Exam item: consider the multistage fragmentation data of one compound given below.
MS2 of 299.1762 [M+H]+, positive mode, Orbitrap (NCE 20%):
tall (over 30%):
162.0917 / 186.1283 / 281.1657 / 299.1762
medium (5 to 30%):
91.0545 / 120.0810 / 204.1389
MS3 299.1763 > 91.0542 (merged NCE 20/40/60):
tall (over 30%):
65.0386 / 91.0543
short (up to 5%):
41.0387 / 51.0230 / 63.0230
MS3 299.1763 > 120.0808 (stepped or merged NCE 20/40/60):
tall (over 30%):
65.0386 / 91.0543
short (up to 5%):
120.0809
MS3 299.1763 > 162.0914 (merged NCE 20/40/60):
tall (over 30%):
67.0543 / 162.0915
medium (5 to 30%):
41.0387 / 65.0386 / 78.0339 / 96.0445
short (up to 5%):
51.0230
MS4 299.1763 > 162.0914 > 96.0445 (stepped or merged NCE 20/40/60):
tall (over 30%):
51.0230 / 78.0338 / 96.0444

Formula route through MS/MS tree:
C18H23N2O2+ -(C11H16N2O2)-> C7H7+
C18H23N2O2+ -(C10H13NO2)-> C8H10N+
C18H23N2O2+ -(C8H11NO)-> C10H12NO+ -(C5H6)-> C5H6NO+
Deduce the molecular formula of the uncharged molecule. C18H22N2O2
Structure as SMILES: O=c1ccccn1CC1(O)CCN(Cc2ccccc2)CC1
